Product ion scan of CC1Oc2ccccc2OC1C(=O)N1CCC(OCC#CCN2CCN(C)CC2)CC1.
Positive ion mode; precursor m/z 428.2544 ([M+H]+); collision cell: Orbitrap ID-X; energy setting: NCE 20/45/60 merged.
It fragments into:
M/Z  RA  label
58.065  0.07  C3H8N+
70.065  0.18  C4H8N+
84.080  0.06  C5H10N+
113.107  0.14  C6H13N2+
133.076  0.02  C8H9N2+
149.059  0.11  C9H9O2+
159.041  0.03
161.071  0.04
189.066  0.14
237.080  0.06
265.075  0.04
428.254  1.00  C24H34N3O4+
